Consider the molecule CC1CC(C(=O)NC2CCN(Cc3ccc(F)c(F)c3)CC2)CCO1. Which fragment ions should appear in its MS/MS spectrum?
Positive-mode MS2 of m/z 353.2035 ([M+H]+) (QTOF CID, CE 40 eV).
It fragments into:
81.0704 : 8;
127.0356 : 100;
127.0759 : 4;
210.1092 : 52;
353.2040 : 3
CCS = 183.7
